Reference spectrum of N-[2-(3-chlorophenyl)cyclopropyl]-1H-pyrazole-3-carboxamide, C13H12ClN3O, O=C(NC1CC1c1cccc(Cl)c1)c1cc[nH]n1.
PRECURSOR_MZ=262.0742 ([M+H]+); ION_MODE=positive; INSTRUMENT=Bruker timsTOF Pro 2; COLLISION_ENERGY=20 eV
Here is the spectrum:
95.024 (100) C4H3N2O+
168.058 (66) C9H11ClN+
151.031 (30) C9H8Cl+
262.075 (13) C13H13ClN3O+
124.051 (5) C5H6N3O+
112.051 (3) C4H6N3O+
244.065 (3) C13H11ClN3+
115.055 (3) C9H7+
116.062 (2) C9H8+
245.048 (2) C13H10ClN2O+
